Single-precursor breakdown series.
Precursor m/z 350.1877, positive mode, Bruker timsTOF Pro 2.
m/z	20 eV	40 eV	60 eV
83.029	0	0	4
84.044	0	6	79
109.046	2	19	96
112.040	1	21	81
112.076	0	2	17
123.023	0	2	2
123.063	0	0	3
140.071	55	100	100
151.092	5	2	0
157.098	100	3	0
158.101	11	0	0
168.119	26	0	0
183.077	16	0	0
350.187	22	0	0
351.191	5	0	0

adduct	[M+H]+
fragments	183.077 C8H11N2O3+; 168.119 C10H15FN+; 157.098 C7H13N2O2+; 112.076 C6H10NO+; 112.040 C5H6NO2+; 109.046 C7H6F+; 84.044 C4H6NO+
formula	C18H24FN3O3
smiles	CC(C)(CNC(=O)NCCCN1C(=O)CCC1=O)c1ccccc1F
